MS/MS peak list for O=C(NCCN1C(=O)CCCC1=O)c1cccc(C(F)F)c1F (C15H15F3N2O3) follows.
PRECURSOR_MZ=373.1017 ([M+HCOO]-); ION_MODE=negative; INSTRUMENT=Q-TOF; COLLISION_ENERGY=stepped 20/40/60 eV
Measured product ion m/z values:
strong (>30%): 112.040 307.090 327.095
medium (5-30%): 145.024 145.028 224.053 289.080
Collision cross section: 177.3
